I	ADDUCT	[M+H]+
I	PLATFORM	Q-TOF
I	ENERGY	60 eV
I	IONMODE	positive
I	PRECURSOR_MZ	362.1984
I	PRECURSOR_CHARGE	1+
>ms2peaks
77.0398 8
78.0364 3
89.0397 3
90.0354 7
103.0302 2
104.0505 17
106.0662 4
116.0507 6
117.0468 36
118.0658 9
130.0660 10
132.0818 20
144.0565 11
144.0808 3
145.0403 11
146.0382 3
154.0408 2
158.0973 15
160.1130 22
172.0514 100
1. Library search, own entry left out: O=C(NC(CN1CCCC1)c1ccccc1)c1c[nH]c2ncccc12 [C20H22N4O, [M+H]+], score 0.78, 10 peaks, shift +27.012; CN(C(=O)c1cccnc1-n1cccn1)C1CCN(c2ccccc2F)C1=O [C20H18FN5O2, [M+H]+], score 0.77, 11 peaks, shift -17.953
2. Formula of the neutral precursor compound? C21H23N5O
3. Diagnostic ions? 77.0398 = phenyl
4. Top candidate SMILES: CN(C(=O)c1cccnc1-n1cccn1)C1CCCN(c2ccccc2)C1
